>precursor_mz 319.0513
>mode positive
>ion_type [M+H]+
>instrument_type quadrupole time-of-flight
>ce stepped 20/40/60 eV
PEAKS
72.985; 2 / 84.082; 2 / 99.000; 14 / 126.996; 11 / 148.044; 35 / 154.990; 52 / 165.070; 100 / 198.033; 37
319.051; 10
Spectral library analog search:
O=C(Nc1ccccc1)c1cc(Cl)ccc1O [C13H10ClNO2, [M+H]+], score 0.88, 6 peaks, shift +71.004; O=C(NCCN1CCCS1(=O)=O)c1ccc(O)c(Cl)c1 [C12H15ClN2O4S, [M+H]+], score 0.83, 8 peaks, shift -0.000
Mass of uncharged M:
318.0441
Which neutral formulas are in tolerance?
C12H15ClN2O4S (-0.3 ppm), C10H17ClF2N2OS2 (+0.4 ppm), C13H7F5N2O2 (+3.9 ppm); 87 CHNOPSFCl formulas within 10 ppm
Formula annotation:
C12H15ClN2O4S
Please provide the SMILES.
c1cc(O)c(C(=O)NCCN2CCCS2(=O)=O)cc1Cl
